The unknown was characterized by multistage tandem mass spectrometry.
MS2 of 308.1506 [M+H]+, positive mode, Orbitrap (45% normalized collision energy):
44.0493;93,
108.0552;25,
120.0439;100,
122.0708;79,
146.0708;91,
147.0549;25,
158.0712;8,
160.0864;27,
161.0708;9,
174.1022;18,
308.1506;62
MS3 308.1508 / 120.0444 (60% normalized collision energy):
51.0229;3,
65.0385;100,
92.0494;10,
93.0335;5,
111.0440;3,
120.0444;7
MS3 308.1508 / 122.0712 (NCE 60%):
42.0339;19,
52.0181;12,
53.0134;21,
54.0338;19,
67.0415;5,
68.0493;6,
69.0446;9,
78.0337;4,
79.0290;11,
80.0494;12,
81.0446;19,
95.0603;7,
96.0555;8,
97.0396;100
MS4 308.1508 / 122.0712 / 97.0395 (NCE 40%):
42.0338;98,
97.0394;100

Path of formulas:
C17H18N5O+, minus C10H12N4 gives C7H6NO+
C17H18N5O+, minus C11H10N2O gives C6H8N3+
1. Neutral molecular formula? C17H17N5O
2. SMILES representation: n1c(N2CC3CN(c4ncccn4)CC3C2)oc2ccccc12
